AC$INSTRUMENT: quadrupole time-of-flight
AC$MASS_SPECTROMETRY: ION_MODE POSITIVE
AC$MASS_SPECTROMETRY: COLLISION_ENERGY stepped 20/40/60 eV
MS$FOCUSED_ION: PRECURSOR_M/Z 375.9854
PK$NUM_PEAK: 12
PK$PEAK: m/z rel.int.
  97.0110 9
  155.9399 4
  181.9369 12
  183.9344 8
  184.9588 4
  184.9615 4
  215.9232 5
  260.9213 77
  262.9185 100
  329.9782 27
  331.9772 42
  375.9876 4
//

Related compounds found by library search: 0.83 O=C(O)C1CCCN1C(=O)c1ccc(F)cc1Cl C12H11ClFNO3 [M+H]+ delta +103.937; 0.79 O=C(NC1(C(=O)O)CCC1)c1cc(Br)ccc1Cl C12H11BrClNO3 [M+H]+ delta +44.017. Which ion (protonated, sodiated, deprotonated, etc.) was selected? [M+H]+. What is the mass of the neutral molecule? 374.9776. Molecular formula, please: C13H14BrNO5S. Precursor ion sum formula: C13H15BrNO5S+. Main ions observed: 329.9782 C12H13BrNO3S+, 260.9213 C8H6BrO3S+, 215.9232 C7H5BrOS+, 184.9588 C7H6BrO+, 181.9369 C7H3BrO+. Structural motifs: carboxylic acid, amide, sulfone, benzene ring, pyrrolidine, aryl bromide. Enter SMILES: CS(=O)(=O)c1cc(C(=O)N2CCCC2C(=O)O)ccc1Br.
